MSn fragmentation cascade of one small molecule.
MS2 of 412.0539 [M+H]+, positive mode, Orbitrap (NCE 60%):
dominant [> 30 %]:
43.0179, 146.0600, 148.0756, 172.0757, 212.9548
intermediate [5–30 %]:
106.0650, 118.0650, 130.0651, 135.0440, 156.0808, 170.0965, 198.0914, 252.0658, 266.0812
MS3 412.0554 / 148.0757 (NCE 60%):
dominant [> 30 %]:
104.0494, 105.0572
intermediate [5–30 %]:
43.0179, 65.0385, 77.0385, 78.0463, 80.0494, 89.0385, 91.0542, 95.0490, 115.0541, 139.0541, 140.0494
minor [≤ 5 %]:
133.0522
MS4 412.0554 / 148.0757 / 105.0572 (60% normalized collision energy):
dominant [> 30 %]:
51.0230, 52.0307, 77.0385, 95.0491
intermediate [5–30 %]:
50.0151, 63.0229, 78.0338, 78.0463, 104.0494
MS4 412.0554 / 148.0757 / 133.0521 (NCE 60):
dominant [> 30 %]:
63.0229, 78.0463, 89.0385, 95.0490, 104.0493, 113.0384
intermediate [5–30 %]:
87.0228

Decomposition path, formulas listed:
C21H19BrNO3+, minus C12H9BrO2 gives C9H10NO+, minus C2H3O gives C7H7N+
C21H19BrNO3+, minus C12H9BrO2 gives C9H10NO+, minus CH3 gives C8H7NO+
1. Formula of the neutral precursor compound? C21H18BrNO3
2. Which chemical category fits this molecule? Hydroquinolines
3. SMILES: CC(=O)c1ccc2c(c1)C1C=CCC1C(c1cc3c(cc1Br)OCO3)N2
4. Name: GPR30 Agonist, G-1
